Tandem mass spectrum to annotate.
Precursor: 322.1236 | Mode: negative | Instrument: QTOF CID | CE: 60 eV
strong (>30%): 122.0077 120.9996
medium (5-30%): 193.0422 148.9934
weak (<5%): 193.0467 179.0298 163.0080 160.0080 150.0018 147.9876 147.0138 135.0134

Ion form [M-H]-; neutral M computed as 322.1236 + 1.0073 = 323.1309.
Taking C15H21N3O3S from the 42 candidates at 10 ppm (+1.6 ppm error, RDBE 7).
Peak-by-peak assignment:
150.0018 C7H4NOS-, loss of C8H16N2O2
148.9934 C7H3NOS-, loss of C8H17N2O2
122.0077 C6H4NS-, loss of C9H16N2O3
120.9996 C6H3NS-, loss of C9H17N2O3
So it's CN(CC(O)CN1CCOCC1)C(=O)c1cc2sccc2[nH]1, which fits C15H21N3O3S.
